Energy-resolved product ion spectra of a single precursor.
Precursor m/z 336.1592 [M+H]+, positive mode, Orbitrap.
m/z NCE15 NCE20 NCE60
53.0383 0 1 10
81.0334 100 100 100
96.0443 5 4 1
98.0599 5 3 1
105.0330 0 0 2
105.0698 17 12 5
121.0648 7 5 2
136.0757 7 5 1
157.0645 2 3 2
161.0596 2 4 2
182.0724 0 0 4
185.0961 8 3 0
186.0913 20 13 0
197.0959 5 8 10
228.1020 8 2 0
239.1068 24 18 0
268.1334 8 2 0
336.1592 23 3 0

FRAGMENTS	239.1068 C16H15O2+, 197.0959 C14H13O+, 105.0698 C8H9+, 81.0334 C5H5O+
FORMULA	C21H21NO3
SMILES	Cc1ccc(O)c(C(CC(=O)NCc2ccco2)c2ccccc2)c1
